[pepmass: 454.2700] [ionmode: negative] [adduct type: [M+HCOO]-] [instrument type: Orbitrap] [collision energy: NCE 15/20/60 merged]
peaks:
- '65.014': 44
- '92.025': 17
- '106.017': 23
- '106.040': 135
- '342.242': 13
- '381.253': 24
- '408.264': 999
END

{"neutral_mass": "409.2729", "candidate_formulas": "C22H39ClF3N (-1.3 ppm), C25H35N3O2 (-2.8 ppm), C23H34F3N3 (+3.2 ppm), C17H36FN5O5 (+4.3 ppm); 17 CHNOPSFCl formulas within 5 ppm", "formula": "C25H35N3O2", "rdbe": "10", "groups": "ketone, alcohol, nitrile, pyrazole, steroid-type tetracycle", "smiles": "CC1(O)CCC2C(CCC3C2CCC2(C)C(C(=O)Cn4cc(C#N)cn4)CCC32)C1", "name": "Zuranolone"}
